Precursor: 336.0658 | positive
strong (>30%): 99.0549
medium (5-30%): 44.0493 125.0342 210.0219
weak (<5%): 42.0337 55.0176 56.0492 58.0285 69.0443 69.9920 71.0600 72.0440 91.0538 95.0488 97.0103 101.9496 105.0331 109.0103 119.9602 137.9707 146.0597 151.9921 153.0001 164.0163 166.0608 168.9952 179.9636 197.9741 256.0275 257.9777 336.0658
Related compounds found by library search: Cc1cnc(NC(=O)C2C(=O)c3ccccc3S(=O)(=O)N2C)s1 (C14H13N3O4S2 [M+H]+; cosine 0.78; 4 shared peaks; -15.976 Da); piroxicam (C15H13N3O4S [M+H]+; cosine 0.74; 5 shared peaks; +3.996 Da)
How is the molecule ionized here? [M+H]+
Monoisotopic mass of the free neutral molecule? 335.0576
What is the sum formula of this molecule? C14H13N3O5S
Compound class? Organoheterocyclic compounds / Benzothiazines
What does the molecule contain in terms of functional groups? amide, sulfonamide, benzene ring
Best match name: isoxicam
Structural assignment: N(C(=O)C1=C(O)c2ccccc2S(=O)(=O)N1C)c1cc(C)on1
Which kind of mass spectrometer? Orbitrap ID-X
Which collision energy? NCE 20/30/60 merged
